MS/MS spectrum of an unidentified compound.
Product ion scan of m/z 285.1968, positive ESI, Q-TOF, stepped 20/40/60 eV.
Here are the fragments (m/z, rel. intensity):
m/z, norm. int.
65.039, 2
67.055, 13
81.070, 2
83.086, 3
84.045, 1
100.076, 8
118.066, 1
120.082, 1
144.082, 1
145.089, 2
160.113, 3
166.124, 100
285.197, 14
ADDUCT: [M+H]+
PRECURSOR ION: C18H25N2O+
FORMULA: C18H24N2O
SMILES: CC(CNC(=O)CC1C=CCC1)N1CCc2ccccc21
